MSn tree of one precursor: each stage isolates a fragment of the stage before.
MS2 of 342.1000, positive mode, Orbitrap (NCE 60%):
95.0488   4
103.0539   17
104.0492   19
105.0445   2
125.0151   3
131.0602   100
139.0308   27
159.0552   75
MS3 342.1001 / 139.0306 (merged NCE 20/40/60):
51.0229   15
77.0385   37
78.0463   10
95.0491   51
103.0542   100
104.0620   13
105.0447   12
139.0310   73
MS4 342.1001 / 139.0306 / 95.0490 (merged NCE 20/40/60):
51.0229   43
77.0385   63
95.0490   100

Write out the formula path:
C18H17ClN3O2+, minus C10H9N3O2 gives C8H8Cl+
- What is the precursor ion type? [M+H]+
- What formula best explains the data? C18H16ClN3O2
- Structure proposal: O=C(CCc1cccc(Cl)c1)NCc1nccnc1-c1ccco1
